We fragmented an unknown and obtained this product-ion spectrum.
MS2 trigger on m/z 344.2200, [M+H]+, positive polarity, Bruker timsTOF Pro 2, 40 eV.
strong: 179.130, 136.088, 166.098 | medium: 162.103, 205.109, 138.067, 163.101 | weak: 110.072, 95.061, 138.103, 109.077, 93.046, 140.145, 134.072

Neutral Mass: 343.2121
Precursor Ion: C17H26N7O+
Fragments: 205.109 C10H13N4O+, 179.130 C9H15N4+, 166.098 C8H12N3O+, 162.103 C9H12N3+, 138.067 C6H8N3O+, 136.088 C7H10N3+, 110.072 C5H8N3+, 95.061 C5H7N2+
Formula: C17H25N7O
Rdbe: 9
Groups: aniline nitrogen; urea; piperazine; pyrazole; pyrimidine
Smiles: CCn1nc(C)c(NC(=O)N2CCN(c3ccnc(C)n3)CC2)c1C
